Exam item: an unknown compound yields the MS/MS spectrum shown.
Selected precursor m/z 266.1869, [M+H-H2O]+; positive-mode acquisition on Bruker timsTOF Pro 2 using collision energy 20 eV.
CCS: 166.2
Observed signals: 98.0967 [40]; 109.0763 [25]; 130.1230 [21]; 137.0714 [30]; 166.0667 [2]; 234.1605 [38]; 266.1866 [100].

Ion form [M+H-H2O]+; neutral M computed as 266.1869 + 17.0033 = 283.1902.
Mass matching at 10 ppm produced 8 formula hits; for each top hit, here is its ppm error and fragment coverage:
C11H26FN3O4 -1.9 ppm, 39%
C14H25N3O3 +2.1 ppm, 99%
C9H26ClN7O +5.1 ppm, 26%
C8H26N7O2P +5.8 ppm, 39%
The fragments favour C14H25N3O3 (+2.1 ppm; RDBE 4).
Candidate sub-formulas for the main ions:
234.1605 C13H20N3O+, loss of CH4O
137.0714 C7H9N2O+, loss of C7H15NO
130.1230 C7H16NO+, loss of C7H8N2O
109.0763 C6H9N2+, loss of C8H15NO2
98.0967 C6H12N+, loss of C8H12N2O2
Bond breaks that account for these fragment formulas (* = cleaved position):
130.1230 *CCCCC(*)C(=O)NC
98.0967 *CN1CCCCC1*
Compound: CNC(=O)C1CCCCN1CC(=O)NCC1CCOC1; Formula: C14H25N3O3
